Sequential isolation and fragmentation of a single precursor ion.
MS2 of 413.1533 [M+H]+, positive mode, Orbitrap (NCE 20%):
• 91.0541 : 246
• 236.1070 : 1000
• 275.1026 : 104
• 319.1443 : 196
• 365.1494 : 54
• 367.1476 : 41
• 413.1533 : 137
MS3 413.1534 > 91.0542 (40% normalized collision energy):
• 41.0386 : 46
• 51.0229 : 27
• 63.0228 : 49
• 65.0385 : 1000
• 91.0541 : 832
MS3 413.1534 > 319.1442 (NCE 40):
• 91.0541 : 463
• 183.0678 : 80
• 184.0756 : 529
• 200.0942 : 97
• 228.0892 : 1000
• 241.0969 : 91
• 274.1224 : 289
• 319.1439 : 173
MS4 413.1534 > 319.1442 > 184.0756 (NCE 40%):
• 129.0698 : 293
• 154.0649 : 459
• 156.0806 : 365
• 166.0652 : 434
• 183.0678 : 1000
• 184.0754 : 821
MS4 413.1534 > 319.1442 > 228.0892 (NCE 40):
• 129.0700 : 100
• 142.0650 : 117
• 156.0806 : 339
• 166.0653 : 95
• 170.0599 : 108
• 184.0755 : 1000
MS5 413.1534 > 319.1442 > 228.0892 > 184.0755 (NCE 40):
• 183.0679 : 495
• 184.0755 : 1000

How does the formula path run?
C22H25N2O4S+ -(C15H18N2O4S)-> C7H7+
C22H25N2O4S+ -(C2H6O2S)-> C20H19N2O2+ -(C7H7)-> C13H12N2O2+ -(CH2NO)-> C12H10NO+
Molecular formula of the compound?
C22H24N2O4S
Putative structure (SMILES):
C(C(=O)NC(CCSC)C(=O)O)n1ccc2cc(OCc3ccccc3)ccc21
